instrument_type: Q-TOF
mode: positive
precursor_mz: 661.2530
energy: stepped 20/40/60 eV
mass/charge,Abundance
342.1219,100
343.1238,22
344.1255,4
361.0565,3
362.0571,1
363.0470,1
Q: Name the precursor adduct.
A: [2M+Na]+
Q: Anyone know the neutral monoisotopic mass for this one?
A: 319.1321
Q: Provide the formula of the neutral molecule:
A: C19H17N3O2
Q: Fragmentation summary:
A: 342.1219 C19H17N3NaO2+
